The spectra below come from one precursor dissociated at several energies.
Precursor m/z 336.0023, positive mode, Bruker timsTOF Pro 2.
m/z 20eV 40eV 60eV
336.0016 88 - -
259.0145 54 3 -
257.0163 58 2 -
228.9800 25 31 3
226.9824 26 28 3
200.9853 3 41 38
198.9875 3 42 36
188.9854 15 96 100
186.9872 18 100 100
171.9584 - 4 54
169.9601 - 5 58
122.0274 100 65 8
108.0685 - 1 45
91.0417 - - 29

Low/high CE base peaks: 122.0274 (C3H8NO2S+) / 186.9872 (C6H8BrN2+).
{"adduct": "[M+H]+", "formula": "C10H14BrN3O3S", "smiles": "Cc1ccnc(NC(=O)CN(C)S(C)(=O)=O)c1Br"}
